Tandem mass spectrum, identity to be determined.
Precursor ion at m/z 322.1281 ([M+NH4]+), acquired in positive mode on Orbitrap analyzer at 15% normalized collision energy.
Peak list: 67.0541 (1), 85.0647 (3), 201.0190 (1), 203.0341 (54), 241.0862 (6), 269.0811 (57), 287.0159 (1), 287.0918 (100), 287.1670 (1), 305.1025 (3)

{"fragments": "287.0918 C16H15O5+, 269.0811 C16H13O4+, 203.0341 C11H7O4+", "formula": "C16H16O6", "rdbe": "9", "class": "Furanocoumarins", "np_class": "Shikimates and Phenylpropanoids / Coumarins", "name": "Heraclenol", "smiles": "CC(C)(O)C(O)COc1c2occc2cc2ccc(=O)oc12", "main_family": "Rutaceae"}
